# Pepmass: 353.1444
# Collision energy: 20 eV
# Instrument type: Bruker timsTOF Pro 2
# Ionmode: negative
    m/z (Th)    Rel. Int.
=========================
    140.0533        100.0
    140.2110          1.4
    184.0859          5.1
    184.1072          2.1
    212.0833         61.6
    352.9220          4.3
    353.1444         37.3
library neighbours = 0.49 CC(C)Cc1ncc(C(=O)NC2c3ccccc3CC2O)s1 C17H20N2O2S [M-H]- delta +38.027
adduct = [M-H]-
neutral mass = 354.1514
candidate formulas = C19H22N4OS (+0.7 ppm), C11H23F5N4OS (+1.1 ppm), C9H23FN10S2 (-4.5 ppm), C12H24F5N2O2P (+6.0 ppm), C19H27FOS2 (+8.3 ppm); 65 CHNOPSFCl formulas within 10 ppm
formula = C19H22N4OS
fragments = 212.0833 C12H10N3O-, 140.0533 C7H10NS-
groups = amide, benzene ring, pyrazole, thiazole
smiles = Cn1nccc1-c1ccc(CNC(=O)c2cnc(C(C)(C)C)s2)cc1
